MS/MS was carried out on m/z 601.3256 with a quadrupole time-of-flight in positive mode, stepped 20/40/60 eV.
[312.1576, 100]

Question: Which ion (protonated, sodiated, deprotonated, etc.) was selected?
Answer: [2M+Na]+
Question: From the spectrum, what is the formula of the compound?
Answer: C17H23NO3
Question: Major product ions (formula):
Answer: 312.1576 C17H23NNaO3+
